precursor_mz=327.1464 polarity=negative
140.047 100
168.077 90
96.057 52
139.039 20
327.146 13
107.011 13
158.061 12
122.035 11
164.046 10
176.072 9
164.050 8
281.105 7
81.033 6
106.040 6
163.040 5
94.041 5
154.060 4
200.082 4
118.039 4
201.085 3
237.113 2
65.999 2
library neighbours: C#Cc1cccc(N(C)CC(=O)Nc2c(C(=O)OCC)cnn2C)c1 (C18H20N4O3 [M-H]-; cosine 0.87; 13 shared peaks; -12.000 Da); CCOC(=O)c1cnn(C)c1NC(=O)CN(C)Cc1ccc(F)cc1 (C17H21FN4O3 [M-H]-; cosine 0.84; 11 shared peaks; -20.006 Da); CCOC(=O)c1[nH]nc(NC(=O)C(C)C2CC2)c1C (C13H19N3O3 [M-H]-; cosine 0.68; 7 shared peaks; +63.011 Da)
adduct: [M-H]-
formula: C17H20N4O3
fragments: 281.105 C15H13N4O2-; 168.077 C7H10N3O2-; 164.046 C7H6N3O2-; 158.061 C10H8NO-; 140.047 C5H6N3O2-; 122.035 C5H4N3O-; 106.040 C5H4N3-; 96.057 C4H6N3-
neutral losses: C2H6O (ethanol) to 281.105
smiles: CCOC(=O)c1cnn(C)c1NC(=O)CN1CCc2ccccc21
instrument: Bruker timsTOF Pro 2
collision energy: 40 eV
ccs: 177.7
